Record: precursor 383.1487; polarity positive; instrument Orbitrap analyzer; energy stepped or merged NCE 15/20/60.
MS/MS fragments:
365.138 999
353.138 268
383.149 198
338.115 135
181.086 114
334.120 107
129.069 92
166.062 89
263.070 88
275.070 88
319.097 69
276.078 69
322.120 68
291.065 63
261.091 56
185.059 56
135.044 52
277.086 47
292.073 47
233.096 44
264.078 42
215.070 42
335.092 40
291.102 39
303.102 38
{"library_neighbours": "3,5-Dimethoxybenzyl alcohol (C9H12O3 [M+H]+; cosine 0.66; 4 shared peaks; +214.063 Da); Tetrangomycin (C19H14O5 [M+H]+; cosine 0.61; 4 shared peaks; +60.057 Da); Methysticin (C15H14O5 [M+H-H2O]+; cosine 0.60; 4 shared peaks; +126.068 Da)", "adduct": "[M+H-2H2O]+", "formula": "C22H26O8", "neutral_losses": "H2O (water) to 365.138, CH2O (formaldehyde) to 353.138", "class": "Aryltetralin lignans", "name": "Picropodophyllol", "smiles": "COc1cc(C2c3cc4c(cc3C(O)C(CO)C2CO)OCO4)cc(OC)c1OC"}
